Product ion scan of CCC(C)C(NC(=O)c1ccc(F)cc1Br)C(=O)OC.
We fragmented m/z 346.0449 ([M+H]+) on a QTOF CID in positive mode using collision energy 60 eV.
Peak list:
# s [>30%]
200.946 200.935 [C7H3BrFO+] 172.940 [C6H3BrF+] 94.022 [C6H3F+]
# m [5-30%]
202.938
# w [<5%]
152.934 112.032
Ion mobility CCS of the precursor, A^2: 163.8
